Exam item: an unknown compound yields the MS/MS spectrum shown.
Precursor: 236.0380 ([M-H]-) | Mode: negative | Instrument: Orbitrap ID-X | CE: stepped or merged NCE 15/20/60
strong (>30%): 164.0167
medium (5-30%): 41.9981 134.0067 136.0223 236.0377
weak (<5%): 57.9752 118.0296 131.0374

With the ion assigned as [M-H]-, the free molecule has mass 236.0380 + 1.0073 = 237.0453.
5 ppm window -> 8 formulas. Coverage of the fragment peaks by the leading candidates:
C6H12ClN5OS +0.7 ppm, 8%
C9H13F2NS2 -2.0 ppm, 19%
C11H11NO3S -2.9 ppm, 38%
C9H5F2N5O -4.0 ppm, 12%
Flag: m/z 41.9981 has no C9H13F2NS2-derived formula; C11H11NO3S gives CNO-.
The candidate C11H11NO3S wins on explained fragment intensity; error -2.9 ppm, RDBE 7.
Observed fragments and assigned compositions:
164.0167 C8H6NOS-, loss of C3H4O2
136.0223 C7H6NS-, loss of C4H4O3
134.0067 C7H4NS-, loss of C4H6O3
118.0296 C7H4NO-, loss of C4H6O2S
41.9981 CNO-, loss of C10H10O2S; cyanate
Which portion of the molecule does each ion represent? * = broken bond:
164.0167 *N1C(=O)CSc2ccccc21
Match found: C11H11NO3S / O=C(O)CCN1C(=O)CSc2ccccc21
